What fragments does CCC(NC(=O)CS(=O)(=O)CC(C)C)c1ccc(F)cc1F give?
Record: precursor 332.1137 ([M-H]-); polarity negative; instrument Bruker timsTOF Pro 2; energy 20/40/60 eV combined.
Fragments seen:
```text
135.049 (100)
78.987 (100)
160.044 (22)
63.963 (16)
332.112 (11)
93.001 (5)
77.978 (4)
```
CCS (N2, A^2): 174.2
